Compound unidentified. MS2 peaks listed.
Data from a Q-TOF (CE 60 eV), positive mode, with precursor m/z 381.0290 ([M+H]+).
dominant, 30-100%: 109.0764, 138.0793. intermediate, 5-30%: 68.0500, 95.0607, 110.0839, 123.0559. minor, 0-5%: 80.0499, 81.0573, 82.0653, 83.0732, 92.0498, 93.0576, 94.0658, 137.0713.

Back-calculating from [M+H]+, 381.0290 - 1.0073 yields a neutral mass of 380.0217 Da.
formula_candidates=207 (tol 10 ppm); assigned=C14H12ClF3N2O3S; error=+2.1 ppm; rdbe=8
Subformula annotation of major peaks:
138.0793 C7H10N2O+, loss of C7H3ClF3O2S
137.0713 C7H9N2O+, loss of C7H4ClF3O2S
123.0559 C6H7N2O+, loss of C8H6ClF3O2S
110.0839 C6H10N2+, loss of C8H3ClF3O3S
109.0764 C6H9N2+, loss of C8H4ClF3O3S
95.0607 C5H7N2+, loss of C9H6ClF3O3S
Bond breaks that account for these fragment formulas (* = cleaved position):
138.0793 *Nc1c(C)ccn(C)c1=O
137.0713 *Nc1c(C)ccn(C)c1=O
Candidate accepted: Cc1ccn(C)c(=O)c1NS(=O)(=O)c1cc(Cl)cc(C(F)(F)F)c1, C14H12ClF3N2O3S.
